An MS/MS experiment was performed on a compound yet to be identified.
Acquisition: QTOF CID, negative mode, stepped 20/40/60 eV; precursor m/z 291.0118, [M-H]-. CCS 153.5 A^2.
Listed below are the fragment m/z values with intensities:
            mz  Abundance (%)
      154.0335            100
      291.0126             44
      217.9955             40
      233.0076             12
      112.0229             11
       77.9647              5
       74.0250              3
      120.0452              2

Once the [M-H]- adduct is accounted for, M = 291.0118 + 1.0073 = 292.0191 Da.
69 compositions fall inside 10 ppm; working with C9H12N2O5S2 (+1.1 ppm; RDBE 5).
Fragment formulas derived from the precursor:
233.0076 C7H9N2O3S2-, loss of C2H2O2
217.9955 C7H8NO3S2-, loss of C2H3NO2
154.0335 C7H8NOS-, loss of C2H3NO4S
112.0229 C5H6NS-, loss of C4H5NO5S
77.9647 NO2S-, loss of C9H11NO3S
Observed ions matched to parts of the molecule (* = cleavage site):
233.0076 *NS(=O)(=O)c1ccc(CNC(C)=O)s1
217.9955 *S(=O)(=O)c1ccc(CNC(C)=O)s1
154.0335 *c1ccc(CNC(C)=O)s1
112.0229 *NCc1ccc(*)s1
Output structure CC(=O)NCc1ccc(S(=O)(=O)NCC(=O)O)s1, formula C9H12N2O5S2.
